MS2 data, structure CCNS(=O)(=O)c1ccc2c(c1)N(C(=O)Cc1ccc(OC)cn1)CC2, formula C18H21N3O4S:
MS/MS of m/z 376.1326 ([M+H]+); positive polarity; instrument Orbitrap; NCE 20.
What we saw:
(150.055 0.282) C8H8NO2+, (227.085 0.025), (239.118 0.030) C15H15N2O+, (267.113 0.029) C16H15N2O2+, (376.133 1.000) C18H22N3O4S+
